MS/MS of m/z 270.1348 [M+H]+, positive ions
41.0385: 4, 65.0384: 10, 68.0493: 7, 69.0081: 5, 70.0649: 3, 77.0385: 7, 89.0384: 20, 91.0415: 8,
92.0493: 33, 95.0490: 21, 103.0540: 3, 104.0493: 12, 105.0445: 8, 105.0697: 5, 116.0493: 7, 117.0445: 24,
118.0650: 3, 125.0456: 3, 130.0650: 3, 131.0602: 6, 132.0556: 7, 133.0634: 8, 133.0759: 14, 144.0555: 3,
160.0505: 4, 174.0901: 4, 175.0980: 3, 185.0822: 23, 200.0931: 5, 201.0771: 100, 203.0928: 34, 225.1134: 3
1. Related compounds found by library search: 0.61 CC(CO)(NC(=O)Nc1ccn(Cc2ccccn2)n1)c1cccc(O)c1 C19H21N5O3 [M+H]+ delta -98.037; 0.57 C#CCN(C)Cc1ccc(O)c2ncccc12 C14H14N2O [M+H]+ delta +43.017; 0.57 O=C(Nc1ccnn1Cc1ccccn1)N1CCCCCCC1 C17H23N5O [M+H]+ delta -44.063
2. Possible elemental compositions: C14H15N5O (-0.5 ppm), C11H24FNOS2 (-3.0 ppm), C9H15F4N5 (+4.3 ppm); 8 CHNOPSFCl formulas within 5 ppm
3. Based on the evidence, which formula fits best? C14H15N5O
4. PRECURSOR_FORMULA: C14H16N5O+
5. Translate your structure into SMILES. n1c(NC(=O)C(C)(C)C#N)nc(C)n1-c1ccccc1
6. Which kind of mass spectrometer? Orbitrap ID-X
7. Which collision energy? NCE 60%
